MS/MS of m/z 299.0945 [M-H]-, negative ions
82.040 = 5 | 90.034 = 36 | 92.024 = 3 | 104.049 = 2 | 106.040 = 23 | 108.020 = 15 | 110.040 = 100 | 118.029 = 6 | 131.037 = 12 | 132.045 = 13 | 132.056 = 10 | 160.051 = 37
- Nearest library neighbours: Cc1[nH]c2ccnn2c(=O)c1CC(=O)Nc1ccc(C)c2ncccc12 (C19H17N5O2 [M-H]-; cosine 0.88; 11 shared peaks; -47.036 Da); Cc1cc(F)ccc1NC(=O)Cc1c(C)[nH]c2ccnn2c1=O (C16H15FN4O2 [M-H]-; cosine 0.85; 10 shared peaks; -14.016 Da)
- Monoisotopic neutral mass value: 300.1023
- Formula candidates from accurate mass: C15H13FN4O2 (-1.6 ppm), C18H12N4O (+2.2 ppm), C10H13F5N4O (+2.7 ppm), C12H22F2O2S2 (-3.8 ppm), C15H16N4OS (-9.0 ppm); 42 CHNOPSFCl formulas within 10 ppm
- Suggest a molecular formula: C15H13FN4O2
- Peak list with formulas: 160.051 C8H6N3O-; 132.056 C7H6N3-; 132.045 C8H6NO-; 118.029 C7H4NO-; 110.040 C6H5FN-; 106.040 C5H4N3-; 90.034 C6H4N-
- Any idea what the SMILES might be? Cc1[nH]c2ccnn2c(=O)c1CC(=O)Nc1ccccc1F
- Instrument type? Bruker timsTOF Pro 2
- Collision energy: 60 eV
- Collision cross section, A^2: 167.7
